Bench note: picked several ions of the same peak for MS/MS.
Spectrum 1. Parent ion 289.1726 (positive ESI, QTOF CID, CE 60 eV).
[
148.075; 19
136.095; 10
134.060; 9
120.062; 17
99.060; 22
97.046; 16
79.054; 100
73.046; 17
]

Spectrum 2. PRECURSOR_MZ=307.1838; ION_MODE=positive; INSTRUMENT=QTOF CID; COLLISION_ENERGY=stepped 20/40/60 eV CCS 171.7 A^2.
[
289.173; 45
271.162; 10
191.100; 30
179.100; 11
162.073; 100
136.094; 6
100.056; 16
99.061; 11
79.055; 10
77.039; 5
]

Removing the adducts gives 306.1759 from 289.1726 as [M+H-H2O]+, 306.1765 from 307.1838 as [M+H]+.
Q: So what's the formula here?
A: C14H24F2N2O3
Q: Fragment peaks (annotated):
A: from the [M+H]+ precursor, 289.173 C14H23F2N2O2+, 191.100 C8H13F2N2O+, 179.100 C7H13F2N2O+, 162.073 C7H10F2NO+, 100.056 C5H7FN+
Q: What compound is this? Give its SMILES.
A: O=C(NCCC1(O)CCOCC1)N1CCC(C(F)F)CC1
